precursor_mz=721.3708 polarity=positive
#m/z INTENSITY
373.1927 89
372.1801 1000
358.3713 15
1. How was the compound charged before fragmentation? [2M+Na]+
2. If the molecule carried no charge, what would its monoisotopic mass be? 349.1903
3. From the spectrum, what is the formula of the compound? C20H23N5O
4. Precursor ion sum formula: C40H46N10NaO2+
5. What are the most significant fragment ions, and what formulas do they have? 372.1801 C20H23N5NaO+
6. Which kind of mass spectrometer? Bruker timsTOF Pro 2
7. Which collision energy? 40 eV
8. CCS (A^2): 258.1
